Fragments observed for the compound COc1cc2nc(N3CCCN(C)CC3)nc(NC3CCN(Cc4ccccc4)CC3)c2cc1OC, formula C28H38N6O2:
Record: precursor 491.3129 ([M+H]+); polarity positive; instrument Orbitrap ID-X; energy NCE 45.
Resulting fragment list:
44.049/4(C2H6N+) 72.081/100(C4H10N+) 91.054/45(C7H7+) 98.096/7(C6H12N+) 172.112/67(C12H14N+) 174.128/79(C12H16N+) 246.124/5(C13H16N3O2+) 261.135/10(C13H17N4O2+) 315.183/2(C17H23N4O2+) 434.257/10(C25H32N5O2+) 491.316/5(C28H39N6O2+)
